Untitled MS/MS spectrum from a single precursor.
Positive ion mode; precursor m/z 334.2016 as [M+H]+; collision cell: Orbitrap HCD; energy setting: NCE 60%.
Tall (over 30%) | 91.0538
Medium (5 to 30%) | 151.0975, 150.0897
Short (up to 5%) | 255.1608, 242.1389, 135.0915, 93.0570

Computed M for [M+H]+: 334.2016 - 1.0073 = 333.1943
Mass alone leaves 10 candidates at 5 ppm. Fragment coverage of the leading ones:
C19H27NO4 +0.9 ppm, 87%
C12H27N7O2S -1.1 ppm, 98%
C17H29F2NOS +1.6 ppm, 85%
C20H23N5 -3.1 ppm, 98%
C13H28N5O3P +4.0 ppm, 98%
Fragment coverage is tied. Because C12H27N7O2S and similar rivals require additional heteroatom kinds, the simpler C20H23N5 is chosen (-3.1 ppm; RDBE 12).
Fragment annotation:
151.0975 C7H11N4+, loss of C13H13N
150.0897 C7H10N4+, loss of C13H14N
93.0570 C6H7N+, loss of C14H17N4
91.0538 C7H7+, loss of C13H17N5; benzyl/tropylium
For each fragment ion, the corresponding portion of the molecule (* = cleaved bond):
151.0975 *N1CCCC(c2nncn2*)C1
150.0897 *N1CCCC(c2nncn2*)C1
93.0570 *Cc1ccccn1
91.0538 *Cc1ccccc1
Note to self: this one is c1ccc(Cn2cnnc2C2CCCN(Cc3ccccn3)C2)cc1, C20H23N5.
